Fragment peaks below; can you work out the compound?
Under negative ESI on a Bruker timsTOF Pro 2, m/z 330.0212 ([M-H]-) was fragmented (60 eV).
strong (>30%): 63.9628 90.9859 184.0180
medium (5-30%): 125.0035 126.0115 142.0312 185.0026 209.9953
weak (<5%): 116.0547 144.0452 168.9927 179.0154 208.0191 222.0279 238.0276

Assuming [M-H]-, what neutral mass results? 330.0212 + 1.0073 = 331.0285 Da.
formula_candidates=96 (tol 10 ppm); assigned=C13H14ClNO5S; error=+1.1 ppm; rdbe=7
Identify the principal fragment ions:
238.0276 C11H9ClNO3-, loss of C2H4O2S
209.9953 C9H5ClNO3-, loss of C4H8O2S
184.0180 C8H7ClNO2-, loss of C5H6O3S
142.0312 C9H4NO-, loss of C4H9ClO4S
126.0115 C6H5ClN-, loss of C7H8O5S
90.9859 C2H3O2S-, loss of C11H10ClNO3
63.9628 O2S-, loss of C13H13ClNO3
It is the C13H14ClNO5S compound drawn as COC(=O)c1cc(NC(=O)C2CCS(=O)(=O)C2)ccc1Cl.
